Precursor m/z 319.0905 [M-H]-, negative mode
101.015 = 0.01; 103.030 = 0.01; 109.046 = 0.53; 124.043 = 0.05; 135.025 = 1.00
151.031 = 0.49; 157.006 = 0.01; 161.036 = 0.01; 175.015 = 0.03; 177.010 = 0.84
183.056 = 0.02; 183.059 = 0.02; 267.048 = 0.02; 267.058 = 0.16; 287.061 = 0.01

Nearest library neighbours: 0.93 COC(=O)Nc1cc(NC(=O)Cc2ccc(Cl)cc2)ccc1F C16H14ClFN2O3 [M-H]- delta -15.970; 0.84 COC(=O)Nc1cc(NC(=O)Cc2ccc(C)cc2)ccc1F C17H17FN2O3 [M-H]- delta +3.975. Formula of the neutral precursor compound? C16H14F2N2O3. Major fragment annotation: 267.058 C15H8FN2O2-, 177.010 C8H2FN2O2-, 151.031 C7H4FN2O-, 135.025 C8H4FO-, 109.046 C7H6F-. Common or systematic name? methyl N-{2-fluoro-5-[2-(4-fluorophenyl)acetamido]phenyl}carbamate. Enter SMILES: COC(=O)Nc1cc(NC(=O)Cc2ccc(F)cc2)ccc1F. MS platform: Bruker timsTOF Pro 2. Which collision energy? 40 eV. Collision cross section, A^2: 177.3.
